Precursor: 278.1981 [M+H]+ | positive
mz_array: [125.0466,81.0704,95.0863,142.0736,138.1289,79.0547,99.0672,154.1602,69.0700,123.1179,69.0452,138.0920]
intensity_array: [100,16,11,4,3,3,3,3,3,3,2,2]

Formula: C14H23N5O
Fragments: 125.0466 C4H5N4O+, 95.0863 C7H11+, 81.0704 C6H9+
Smiles: CC(C)C1N(C(=O)Nc2cn(C)nn2)CC12CCCC2
Instrument: Bruker timsTOF Pro 2
Collision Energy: 40 eV
Ccs: 169.1
